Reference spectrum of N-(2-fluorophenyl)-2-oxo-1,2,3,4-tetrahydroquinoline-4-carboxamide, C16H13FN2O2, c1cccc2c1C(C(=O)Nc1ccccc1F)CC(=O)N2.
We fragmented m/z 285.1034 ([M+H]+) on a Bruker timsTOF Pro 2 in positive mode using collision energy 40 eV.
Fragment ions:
91.054 3 C7H7+
118.066 8 C8H8N+
128.050 100 C9H6N+
146.060 93 C9H8NO+
